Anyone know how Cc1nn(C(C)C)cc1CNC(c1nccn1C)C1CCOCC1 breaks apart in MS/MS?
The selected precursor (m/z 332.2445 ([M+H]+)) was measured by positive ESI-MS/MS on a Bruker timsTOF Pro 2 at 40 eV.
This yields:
95.0609 (100), 137.1078 (54), 149.1080 (5), 179.1192 (3)
CCS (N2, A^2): 181.8
